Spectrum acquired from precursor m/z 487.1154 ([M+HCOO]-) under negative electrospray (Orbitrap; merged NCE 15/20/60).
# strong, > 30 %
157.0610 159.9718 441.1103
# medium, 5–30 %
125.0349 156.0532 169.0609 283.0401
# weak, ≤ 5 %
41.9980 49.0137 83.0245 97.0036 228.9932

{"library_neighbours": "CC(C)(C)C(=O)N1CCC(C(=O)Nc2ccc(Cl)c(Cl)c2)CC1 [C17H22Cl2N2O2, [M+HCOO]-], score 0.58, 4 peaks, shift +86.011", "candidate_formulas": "C19H24Cl2N4O4 (-0.6 ppm), C15H28Cl2F3N2O3P (+1.2 ppm), C14H22F3N6O3PS (+1.8 ppm), C15H25ClF2N6OS2 (-3.6 ppm); 159 CHNOPSFCl formulas within 5 ppm", "formula": "C19H24Cl2N4O4", "fragments": "441.1103 C19H23Cl2N4O4-; 228.9932 C9H7Cl2N2O-; 41.9980 CNO-", "groups": "amide, imide, methoxy, tertiary amine, urea, benzene ring, piperidine", "smiles": "COCCN1C(=O)CN(C2CCN(CC(=O)Nc3ccc(Cl)c(Cl)c3)CC2)C1=O"}
